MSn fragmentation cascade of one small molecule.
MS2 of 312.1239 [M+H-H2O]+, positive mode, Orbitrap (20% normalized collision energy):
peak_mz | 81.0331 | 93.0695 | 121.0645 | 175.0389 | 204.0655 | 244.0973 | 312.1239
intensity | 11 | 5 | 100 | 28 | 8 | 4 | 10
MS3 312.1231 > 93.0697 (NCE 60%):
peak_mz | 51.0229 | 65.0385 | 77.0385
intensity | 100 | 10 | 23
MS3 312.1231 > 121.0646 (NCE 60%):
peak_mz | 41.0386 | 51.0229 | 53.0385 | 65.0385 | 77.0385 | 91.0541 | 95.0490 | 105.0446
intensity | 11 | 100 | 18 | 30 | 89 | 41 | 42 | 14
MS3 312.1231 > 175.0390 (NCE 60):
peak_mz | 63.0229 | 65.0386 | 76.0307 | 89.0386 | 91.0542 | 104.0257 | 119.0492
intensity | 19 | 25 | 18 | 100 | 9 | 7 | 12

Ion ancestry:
C18H18NO4+ -(C11H9NO4)-> C7H9+
C18H18NO4+ -(C10H9NO3)-> C8H9O+
C18H18NO4+ -(C8H11NO)-> C10H7O3+
Based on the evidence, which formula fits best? C18H19NO5. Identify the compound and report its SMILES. COc1cccc2cc(C(=O)NCC(C)(O)Cc3ccco3)oc12.
